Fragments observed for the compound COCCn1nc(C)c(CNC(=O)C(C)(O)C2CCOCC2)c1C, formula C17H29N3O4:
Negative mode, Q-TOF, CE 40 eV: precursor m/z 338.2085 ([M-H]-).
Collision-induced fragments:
Big peaks at m/z 127.077 [C7H11O2-], 124.088 [C6H10N3-].
Mid-size peaks at m/z 150.103 [C8H12N3-], 121.078 [C7H9N2-], 97.066 [C6H9O-].
Small peaks at m/z 172.099 [C8H14NO3-], 125.060 [C7H9O2-], 107.062 [C6H7N2-].
CCS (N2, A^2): 184.2
